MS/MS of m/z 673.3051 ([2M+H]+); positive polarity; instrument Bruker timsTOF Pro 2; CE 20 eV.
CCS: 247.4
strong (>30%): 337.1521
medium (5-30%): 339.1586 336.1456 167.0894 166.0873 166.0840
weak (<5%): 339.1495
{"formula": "C20H20N2O3", "precursor_ion": "C40H41N4O6+", "fragments": "166.0873 C9H12NO2+", "smiles": "CN(C(=O)CCc1ccc2[nH]ccc2c1)C(C(=O)O)c1ccccc1"}
